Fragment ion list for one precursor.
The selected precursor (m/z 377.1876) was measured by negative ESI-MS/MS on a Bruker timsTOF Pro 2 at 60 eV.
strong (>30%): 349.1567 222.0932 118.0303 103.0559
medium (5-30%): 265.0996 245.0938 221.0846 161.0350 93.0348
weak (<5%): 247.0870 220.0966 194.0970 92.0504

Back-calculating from [M-H]-, 377.1876 + 1.0073 yields a neutral mass of 378.1949 Da.
Candidate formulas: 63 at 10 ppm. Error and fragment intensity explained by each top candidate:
C16H26N8OS -0.4 ppm, 93%
C23H26N2O3 +1.4 ppm, 100%
C16H23FN8O2 +5.5 ppm, 93%
Best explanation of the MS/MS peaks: C23H26N2O3 (+1.4 ppm, RDBE 12).
Reading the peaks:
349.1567 C21H21N2O3-, loss of ethylene (C2H4)
265.0996 C16H13N2O2-, loss of C7H12O
245.0938 C13H13N2O3-, loss of C10H12
222.0932 C15H12NO-, loss of C8H13NO2
221.0846 C15H11NO-, loss of C8H14NO2
118.0303 C7H4NO-, loss of C16H21NO2
103.0559 C8H7-, loss of C15H18N2O3
Structure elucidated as O=C(Nc1ccc(C(=O)NC2CCOCC2)cc1)c1ccc(C2CCC2)cc1; its formula is C23H26N2O3.
